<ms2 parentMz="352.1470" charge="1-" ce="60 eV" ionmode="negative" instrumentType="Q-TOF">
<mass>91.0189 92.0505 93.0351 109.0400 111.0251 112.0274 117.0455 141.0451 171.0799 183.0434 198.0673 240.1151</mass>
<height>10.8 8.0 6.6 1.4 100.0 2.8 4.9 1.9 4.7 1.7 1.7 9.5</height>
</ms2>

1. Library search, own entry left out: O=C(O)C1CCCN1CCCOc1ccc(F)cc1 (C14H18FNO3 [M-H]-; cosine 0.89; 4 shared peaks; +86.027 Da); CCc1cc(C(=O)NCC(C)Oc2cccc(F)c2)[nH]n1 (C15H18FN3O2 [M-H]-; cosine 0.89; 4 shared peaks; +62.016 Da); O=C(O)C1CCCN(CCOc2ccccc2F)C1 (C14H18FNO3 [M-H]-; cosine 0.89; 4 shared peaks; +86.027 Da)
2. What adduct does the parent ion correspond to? [M-H]-
3. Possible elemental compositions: C20H20FN3O2 (+0.9 ppm), C15H20F5N3O (+4.6 ppm), C15H18F3N7 (-9.3 ppm), C10H24N7O5P (-9.6 ppm); 52 CHNOPSFCl formulas within 10 ppm
4. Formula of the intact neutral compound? C20H20FN3O2
5. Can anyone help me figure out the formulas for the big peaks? 111.0251 C6H4FO-; 93.0351 C6H5O-; 91.0189 C6H3O-
6. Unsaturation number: 12
7. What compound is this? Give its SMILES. Cc1cnn(-c2ccccc2)c1NC(=O)C(C)(C)Oc1ccc(F)cc1
